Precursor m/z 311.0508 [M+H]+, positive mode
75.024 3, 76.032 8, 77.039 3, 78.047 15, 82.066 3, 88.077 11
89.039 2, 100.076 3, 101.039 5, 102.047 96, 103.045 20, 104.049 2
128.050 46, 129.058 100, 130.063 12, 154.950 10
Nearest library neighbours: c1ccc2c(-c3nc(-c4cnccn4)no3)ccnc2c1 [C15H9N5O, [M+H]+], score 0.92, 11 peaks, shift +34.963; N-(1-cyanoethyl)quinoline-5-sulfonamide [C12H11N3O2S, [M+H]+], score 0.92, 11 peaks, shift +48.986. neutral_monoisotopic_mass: 310.0429. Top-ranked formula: C12H15BrN4O. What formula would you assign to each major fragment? 154.950 C6H4Br+; 88.077 C4H10NO+; 78.047 C6H6+; 76.032 C6H4+. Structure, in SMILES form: c1cc(-n2cc(CN(C)CCO)nn2)ccc1Br. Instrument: Bruker timsTOF Pro 2. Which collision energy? 60 eV. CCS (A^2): 169.6.
